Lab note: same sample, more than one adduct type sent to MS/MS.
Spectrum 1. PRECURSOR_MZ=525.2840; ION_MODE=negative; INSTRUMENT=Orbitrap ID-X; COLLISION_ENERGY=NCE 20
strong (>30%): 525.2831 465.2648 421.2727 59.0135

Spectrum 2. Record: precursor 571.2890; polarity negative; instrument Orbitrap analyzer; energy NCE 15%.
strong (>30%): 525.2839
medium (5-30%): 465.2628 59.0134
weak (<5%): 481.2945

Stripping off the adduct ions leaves 526.2913 from 525.2840 as [M-H]-, 526.2908 from 571.2890 as [M+HCOO]-.
Which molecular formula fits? C31H42O7
Determine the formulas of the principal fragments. from the [M-H]- precursor, 421.2727 C28H37O3-, 59.0135 C2H3O2-
Compound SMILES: CC(=O)OC1CC2(C)C(CCC3C4(C)C=CC(=O)C(C)C4C(O)C(=O)C32C)C1=C(CCC=C(C)C)C(=O)O
What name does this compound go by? Helvolinic acid
